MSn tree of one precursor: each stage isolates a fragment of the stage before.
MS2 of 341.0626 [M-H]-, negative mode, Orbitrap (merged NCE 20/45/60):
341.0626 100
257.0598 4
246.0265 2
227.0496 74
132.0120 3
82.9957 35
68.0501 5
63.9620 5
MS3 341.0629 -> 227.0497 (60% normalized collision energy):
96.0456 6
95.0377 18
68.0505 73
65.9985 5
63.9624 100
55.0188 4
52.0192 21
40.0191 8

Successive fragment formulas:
C14H17N2O4S2- -(C5H6OS)-> C9H11N2O3S-
Formula	C14H18N2O4S2
Smiles	Cc1noc(C)c1S(=O)(=O)NC1(c2cccs2)CCOCC1
